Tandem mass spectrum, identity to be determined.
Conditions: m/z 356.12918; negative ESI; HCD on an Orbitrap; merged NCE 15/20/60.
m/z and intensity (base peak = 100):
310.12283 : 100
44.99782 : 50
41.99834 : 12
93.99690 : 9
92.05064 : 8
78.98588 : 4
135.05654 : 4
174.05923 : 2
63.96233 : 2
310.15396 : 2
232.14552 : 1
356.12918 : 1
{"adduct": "[M+HCOO]-", "neutral_mass": "311.1304", "precursor_ion": "C15H22N3O5S-", "fragments": "310.12283 C14H20N3O3S-, 93.99690 CH4NO2S-, 92.05064 C6H6N-, 78.98588 CH3O2S-, 41.99834 CNO-", "neutral_losses": "CH2O2 (formic acid from the adduct) to 310.12283", "diagnostic_ions": "41.99834 = cyanate", "formula": "C14H21N3O3S", "groups": "amide, sulfonamide, pyridine, piperidine", "smiles": "Cc1ncccc1C(=O)NCC1CCN(S(C)(=O)=O)CC1"}
